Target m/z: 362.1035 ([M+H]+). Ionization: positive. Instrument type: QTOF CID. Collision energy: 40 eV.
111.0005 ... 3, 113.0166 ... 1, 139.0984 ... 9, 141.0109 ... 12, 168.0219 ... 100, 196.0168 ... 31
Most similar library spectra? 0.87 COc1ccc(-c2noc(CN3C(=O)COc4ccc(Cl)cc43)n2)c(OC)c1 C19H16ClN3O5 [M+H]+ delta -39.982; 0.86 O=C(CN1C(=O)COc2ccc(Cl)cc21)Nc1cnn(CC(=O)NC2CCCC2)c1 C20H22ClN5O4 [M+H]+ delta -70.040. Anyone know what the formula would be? C16H16ClN5O3. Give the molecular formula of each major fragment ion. 196.0168 C9H7ClNO2+; 168.0219 C8H7ClNO+; 141.0109 C7H6ClO+; 139.0984 C6H11N4+. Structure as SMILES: O=C(CN1C(=O)COc2ccc(Cl)cc21)N1CCC(n2cncn2)C1. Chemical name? 6-chloro-4-{2-oxo-2-[3-(1H-1,2,4-triazol-1-yl)pyrrolidin-1-yl]ethyl}-3,4-dihydro-2H-1,4-benzoxazin-3-one.
